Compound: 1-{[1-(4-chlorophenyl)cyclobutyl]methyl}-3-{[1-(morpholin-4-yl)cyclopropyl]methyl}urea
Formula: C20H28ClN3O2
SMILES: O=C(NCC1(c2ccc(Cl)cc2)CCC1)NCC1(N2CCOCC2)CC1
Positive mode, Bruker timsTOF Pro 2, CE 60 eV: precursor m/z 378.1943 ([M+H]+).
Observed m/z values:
abundant | 112.0761 [C6H10NO+], 125.0157 [C7H6Cl+], 140.1074 [C8H14NO+]
less abundant | 84.0812 [C5H10N+], 86.0606 [C4H8NO+], 88.0763 [C4H10NO+], 100.0762 [C5H10NO+], 110.0969 [C7H12N+], 111.0926 [C6H11N2+], 128.1077 [C7H14NO+], 155.1181 [C8H15N2O+], 183.1133 [C9H15N2O2+]
